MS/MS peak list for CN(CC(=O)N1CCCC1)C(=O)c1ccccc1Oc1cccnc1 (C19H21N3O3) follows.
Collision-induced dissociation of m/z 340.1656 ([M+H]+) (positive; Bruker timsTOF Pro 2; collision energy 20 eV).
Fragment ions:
- LOW: 340.1661 [C19H22N3O3+]
- MID: 241.0981 [C14H13N2O2+]
- HIGH: 198.0559 [C12H8NO2+]	269.0926 [C15H13N2O3+]
